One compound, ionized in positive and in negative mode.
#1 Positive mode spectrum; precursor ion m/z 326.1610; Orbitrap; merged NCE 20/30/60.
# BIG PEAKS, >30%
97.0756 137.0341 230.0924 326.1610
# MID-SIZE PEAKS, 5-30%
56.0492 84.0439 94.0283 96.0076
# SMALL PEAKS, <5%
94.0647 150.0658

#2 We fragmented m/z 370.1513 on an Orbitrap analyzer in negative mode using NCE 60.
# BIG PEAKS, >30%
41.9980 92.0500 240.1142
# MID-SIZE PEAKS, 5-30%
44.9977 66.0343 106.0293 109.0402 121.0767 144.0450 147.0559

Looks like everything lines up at 325.1537 from 326.1610 as [M+H]+; 325.1531 from 370.1513 as [M+HCOO]- neutral.
Composition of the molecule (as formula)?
C17H19N5O2
Write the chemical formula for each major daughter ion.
from the [M+HCOO]- precursor, 144.0450 C9H6NO-; 109.0402 C5H5N2O-; 92.0500 C6H6N-; 66.0343 C4H4N-; 41.9980 CNO-
Which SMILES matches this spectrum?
CC1=C(C(=O)Nc2ccccc2)C(c2cn(C)nc2C)NC(=O)N1
